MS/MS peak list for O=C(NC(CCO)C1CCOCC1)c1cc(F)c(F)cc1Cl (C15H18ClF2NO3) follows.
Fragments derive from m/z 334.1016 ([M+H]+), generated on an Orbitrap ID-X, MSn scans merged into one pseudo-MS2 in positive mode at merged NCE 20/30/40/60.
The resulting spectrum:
79.054 (0.15) <C6H7+>
96.984 (0.44)
97.065 (0.12) <C6H9O+>
112.012 (0.21) <C6H2F2+>
174.976 (1.00) <C7H2ClF2O+>
192.002 (0.37) <C7H5ClF2NO+>
316.091 (0.26) <C15H17ClF2NO2+>
